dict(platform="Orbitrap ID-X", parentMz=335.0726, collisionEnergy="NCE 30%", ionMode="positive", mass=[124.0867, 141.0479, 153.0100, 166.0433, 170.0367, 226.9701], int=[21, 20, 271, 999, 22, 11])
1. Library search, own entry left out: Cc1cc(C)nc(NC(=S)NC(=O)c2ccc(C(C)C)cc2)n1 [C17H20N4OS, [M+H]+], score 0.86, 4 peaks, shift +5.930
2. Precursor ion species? [M+H]+
3. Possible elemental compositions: C11H20ClFO6S (0.0 ppm), C15H15ClN4OS (-0.6 ppm), C12H16ClFN4O2S (-4.0 ppm); 52 CHNOPSFCl formulas within 5 ppm
4. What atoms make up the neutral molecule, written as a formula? C15H15ClN4OS
5. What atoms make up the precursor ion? C15H16ClN4OS+
6. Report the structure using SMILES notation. Cc1ccc(C(=O)NC(=S)Nc2nc(C)cc(C)n2)c(Cl)c1
